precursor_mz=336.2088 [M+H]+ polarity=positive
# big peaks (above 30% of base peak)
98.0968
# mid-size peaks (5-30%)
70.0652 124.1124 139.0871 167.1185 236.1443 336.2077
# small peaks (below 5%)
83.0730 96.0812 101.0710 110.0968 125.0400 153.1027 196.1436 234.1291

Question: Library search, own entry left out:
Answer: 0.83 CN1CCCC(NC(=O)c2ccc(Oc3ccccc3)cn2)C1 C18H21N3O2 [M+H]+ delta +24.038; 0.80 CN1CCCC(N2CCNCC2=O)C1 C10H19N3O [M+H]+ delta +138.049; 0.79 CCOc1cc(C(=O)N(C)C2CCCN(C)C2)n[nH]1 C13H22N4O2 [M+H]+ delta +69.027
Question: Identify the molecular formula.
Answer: C18H26FN3O2
Question: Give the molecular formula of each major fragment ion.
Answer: 236.1443 C14H19FNO+; 139.0871 C7H11N2O+; 124.1124 C8H14N+; 98.0968 C6H12N+; 70.0652 C4H8N+
Question: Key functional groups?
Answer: tertiary amine, urea, benzene ring, piperidine, aryl fluoride
Question: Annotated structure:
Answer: CN1CCN(C2CCN(CCCOc3ccc(F)cc3)CC2)C1=O
Question: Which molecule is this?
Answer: 1-{1-[3-(4-fluorophenoxy)propyl]piperidin-4-yl}-3-methylimidazolidin-2-one
Question: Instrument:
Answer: Bruker timsTOF Pro 2
Question: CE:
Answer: 40 eV
Question: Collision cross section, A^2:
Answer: 176.5
